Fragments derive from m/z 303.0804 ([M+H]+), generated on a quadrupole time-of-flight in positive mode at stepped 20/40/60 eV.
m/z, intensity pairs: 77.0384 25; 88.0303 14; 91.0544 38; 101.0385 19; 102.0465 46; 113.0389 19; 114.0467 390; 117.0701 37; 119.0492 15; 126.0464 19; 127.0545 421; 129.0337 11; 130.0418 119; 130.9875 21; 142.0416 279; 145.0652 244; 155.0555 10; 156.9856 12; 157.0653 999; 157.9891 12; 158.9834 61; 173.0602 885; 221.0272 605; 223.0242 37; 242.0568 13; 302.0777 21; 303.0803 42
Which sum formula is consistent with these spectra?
C15H14N2O3S
Does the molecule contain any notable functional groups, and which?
methoxy; benzene ring; imidazole
Best-matching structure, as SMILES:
O(C)c1ccc(S(=O)(=O)n2ccnc2C)c2ccccc12
Name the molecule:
1-[(4-methoxynaphthalen-1-yl)sulfonyl]-2-methyl-1H-imidazole
